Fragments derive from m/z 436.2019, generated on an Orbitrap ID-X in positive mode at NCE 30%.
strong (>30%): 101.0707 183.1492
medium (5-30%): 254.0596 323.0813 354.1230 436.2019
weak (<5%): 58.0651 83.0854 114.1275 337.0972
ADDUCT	[M+H]+
NEUTRAL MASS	435.1940
PRECURSOR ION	C20H30N5O4S+
FRAGMENTS	323.0813 C13H15N4O4S+, 183.1492 C10H19N2O+, 101.0707 C4H9N2O+
FORMULA	C20H29N5O4S
RDBE	9
GROUPS	amide; tertiary amine; sulfonamide; benzene ring
SMILES	C(=O)(NCCN(C)C1CCCCC1)c1nnc(-c2ccc(S(=O)(=O)N(C)C)cc2)o1
NAME	N-{2-[CYCLOHEXYL(METHYL)AMINO]ETHYL}-5-[4-(DIMETHYLSULFAMOYL)PHENYL]-1,3,4-OXADIAZOLE-2-CARBOXAMIDE
